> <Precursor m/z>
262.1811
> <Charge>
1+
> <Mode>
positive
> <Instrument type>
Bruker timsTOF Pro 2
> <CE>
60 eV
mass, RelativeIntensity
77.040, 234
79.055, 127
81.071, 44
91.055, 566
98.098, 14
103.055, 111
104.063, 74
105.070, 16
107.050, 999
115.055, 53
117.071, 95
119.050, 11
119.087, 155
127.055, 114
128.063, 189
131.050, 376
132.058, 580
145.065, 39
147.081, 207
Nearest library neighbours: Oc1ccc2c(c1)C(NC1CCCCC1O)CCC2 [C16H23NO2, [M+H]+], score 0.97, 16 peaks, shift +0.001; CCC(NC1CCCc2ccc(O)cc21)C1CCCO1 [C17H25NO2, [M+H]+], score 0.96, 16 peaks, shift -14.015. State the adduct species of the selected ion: [M+H]+. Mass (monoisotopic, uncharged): 261.1729. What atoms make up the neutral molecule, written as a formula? C16H23NO2. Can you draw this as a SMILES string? Oc1cccc2c1CCCC2NC1CCCCC1O. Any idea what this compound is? 5-{[(1S,2S)-2-hydroxycyclohexyl]amino}-5,6,7,8-tetrahydronaphthalen-1-ol.
